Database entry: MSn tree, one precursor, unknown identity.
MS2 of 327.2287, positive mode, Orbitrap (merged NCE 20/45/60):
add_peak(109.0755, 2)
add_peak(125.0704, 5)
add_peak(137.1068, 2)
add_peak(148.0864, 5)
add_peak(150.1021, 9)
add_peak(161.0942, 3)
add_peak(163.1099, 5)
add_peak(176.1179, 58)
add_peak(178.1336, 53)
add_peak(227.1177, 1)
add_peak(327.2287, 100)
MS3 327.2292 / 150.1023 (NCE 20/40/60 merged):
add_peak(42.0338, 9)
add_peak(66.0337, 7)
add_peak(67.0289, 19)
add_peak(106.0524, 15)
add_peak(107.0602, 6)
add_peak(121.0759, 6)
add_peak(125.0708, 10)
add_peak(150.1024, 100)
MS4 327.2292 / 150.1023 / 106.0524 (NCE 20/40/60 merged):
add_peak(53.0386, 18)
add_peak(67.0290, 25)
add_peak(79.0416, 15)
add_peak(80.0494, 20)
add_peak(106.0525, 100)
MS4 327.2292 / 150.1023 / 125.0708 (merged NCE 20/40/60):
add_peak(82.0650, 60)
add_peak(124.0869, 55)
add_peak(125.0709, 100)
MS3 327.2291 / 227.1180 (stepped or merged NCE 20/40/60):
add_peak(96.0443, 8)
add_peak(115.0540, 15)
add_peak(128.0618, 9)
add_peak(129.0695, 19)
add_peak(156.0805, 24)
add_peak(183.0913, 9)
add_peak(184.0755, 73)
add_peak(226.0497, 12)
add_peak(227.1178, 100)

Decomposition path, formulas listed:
C18H27N6+, minus C10H15N3 gives C8H12N3+, minus C2H6N gives C6H6N2+
{"adduct": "[M+H]+", "formula": "C18H26N6", "smiles": "CCc1c(C)nc(C)nc1N1CCN(c2nc(C)cc(C)n2)CC1"}
